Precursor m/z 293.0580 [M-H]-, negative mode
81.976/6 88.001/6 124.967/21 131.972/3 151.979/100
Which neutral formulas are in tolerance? C11H13F3N2O2S (+1.0 ppm), C13H17ClF2OS (-1.3 ppm), C14H12F2N2OS (+4.9 ppm); 57 CHNOPSFCl formulas within 10 ppm. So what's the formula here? C11H13F3N2O2S. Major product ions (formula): 151.979 C4HF3NS-; 81.976 C3NS-. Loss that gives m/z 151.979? C7H11NO2. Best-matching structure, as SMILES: O=C(NCC1(O)CCCC1)c1ncsc1C(F)(F)F. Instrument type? Bruker timsTOF Pro 2. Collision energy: 40 eV. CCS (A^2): 160.1.
